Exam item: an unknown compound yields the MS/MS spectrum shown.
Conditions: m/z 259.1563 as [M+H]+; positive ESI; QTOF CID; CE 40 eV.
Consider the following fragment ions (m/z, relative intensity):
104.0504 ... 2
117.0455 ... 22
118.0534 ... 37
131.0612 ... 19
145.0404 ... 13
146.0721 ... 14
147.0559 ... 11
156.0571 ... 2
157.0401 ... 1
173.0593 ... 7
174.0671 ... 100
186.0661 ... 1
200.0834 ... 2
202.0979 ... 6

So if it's [M+H]+, the molecule itself is 259.1563 - 1.0073 = 258.1490 Da.
Candidates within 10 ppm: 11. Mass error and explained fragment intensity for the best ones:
C6H20ClFN8 +2.6 ppm, 48%
C14H18N4O +3.7 ppm, 99%
C7H15FN10 +9.7 ppm, 31%
Result: C14H18N4O explains the most MS/MS signal at +3.7 ppm, RDBE 8.
Here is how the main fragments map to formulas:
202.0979 C11H12N3O+, loss of C3H7N
174.0671 C9H8N3O+, loss of C5H11N
173.0593 C9H7N3O+, loss of C5H12N
147.0559 C8H7N2O+, loss of C6H12N2
146.0721 C8H8N3+, loss of C6H11NO
145.0404 C8H5N2O+, loss of C6H14N2
118.0534 C7H6N2+, loss of C7H13N2O
117.0455 C7H5N2+, loss of C7H14N2O
Product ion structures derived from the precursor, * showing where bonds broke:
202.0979 *C1CN(C(=O)c2cnc3cc[nH]c3c2)C1
147.0559 *C(=O)c1cnc2cc[nH]c2c1
145.0404 *C(=O)c1cnc2cc[nH]c2c1
118.0534 *c1cnc2cc[nH]c2c1
Assigned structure CN(C)CC1CN(C(=O)c2cnc3cc[nH]c3c2)C1; molecular formula C14H18N4O.
